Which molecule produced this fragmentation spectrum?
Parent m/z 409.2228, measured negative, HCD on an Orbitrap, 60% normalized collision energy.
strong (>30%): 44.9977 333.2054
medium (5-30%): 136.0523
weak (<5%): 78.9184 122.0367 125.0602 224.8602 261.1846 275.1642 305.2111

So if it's [M+HCOO]-, the molecule itself is 409.2228 - 44.9982 = 364.2246 Da.
For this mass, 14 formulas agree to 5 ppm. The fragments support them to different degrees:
C21H32O5 -1.0 ppm, 98%
C16H33ClN4O3 +1.3 ppm, 87%
C15H33N4O4P +1.8 ppm, 98%
C14H32N6O3S -2.9 ppm, 96%
C14H29FN6O4 +3.2 ppm, 98%
Rather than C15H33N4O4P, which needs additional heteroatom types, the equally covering C21H32O5 is selected (-1.0 ppm, RDBE 6).
Fragment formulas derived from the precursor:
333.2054 C20H29O4-, loss of C2H4O3
261.1846 C17H25O2-, loss of C5H8O5
136.0523 C8H8O2-, loss of C14H25O5
125.0602 C7H9O2-, loss of C15H24O5
122.0367 C7H6O2-, loss of C15H27O5
Identified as Tetrahydrocortisone (C21H32O5); SMILES: CC12CCC(O)CC1CCC1C2C(=O)CC2(C)C1CCC2(O)C(=O)CO
